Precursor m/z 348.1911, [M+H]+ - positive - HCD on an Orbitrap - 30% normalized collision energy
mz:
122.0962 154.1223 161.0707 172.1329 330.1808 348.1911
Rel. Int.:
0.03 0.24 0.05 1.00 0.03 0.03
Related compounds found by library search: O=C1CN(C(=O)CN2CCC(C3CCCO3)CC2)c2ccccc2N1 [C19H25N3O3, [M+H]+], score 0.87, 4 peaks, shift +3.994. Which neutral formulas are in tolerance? C13H26ClN7O2 (+0.5 ppm), C13H25F4N3O3 (+1.8 ppm), C18H25N3O4 (-2.0 ppm), C18H28ClF2NO (+3.1 ppm), C11H25N9O2S (-3.9 ppm); 17 CHNOPSFCl formulas within 5 ppm. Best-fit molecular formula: C18H25N3O4. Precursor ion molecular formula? C18H26N3O4+. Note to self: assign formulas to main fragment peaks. 172.1329 C9H18NO2+; 161.0707 C9H9N2O+; 154.1223 C9H16NO+. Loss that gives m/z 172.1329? C9H8N2O2. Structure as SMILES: COCC1(O)CCN(C(C)C(=O)N2CC(=O)Nc3ccccc32)CC1.
